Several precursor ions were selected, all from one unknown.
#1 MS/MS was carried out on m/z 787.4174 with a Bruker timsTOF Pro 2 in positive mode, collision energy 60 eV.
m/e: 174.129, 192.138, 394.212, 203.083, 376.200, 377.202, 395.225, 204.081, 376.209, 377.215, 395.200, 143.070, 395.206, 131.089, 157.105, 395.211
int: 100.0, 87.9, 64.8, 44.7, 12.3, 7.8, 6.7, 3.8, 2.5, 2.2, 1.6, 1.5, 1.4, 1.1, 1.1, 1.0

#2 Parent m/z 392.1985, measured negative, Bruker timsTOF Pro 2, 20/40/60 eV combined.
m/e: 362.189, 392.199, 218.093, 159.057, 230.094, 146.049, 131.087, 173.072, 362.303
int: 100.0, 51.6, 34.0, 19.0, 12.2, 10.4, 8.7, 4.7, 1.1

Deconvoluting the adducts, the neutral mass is 393.2051 from 787.4174 as [2M+H]+; 393.2058 from 392.1985 as [M-H]-.
Formula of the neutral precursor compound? C23H27N3O3
Exercise: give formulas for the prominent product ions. from the [2M+H]+ precursor, 394.212 C23H28N3O3+, 203.083 C11H11N2O2+, 192.138 C12H18NO+, 174.129 C12H16N+
Library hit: 5-{4-[3-(hydroxymethyl)-3-phenylpiperidin-1-yl]-4-oxobutyl}-2,3-dihydro-1H-1,3-benzodiazol-2-one
Structure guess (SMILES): O=C(CCCc1ccc2[nH]c(=O)[nH]c2c1)N1CCCC(CO)(c2ccccc2)C1
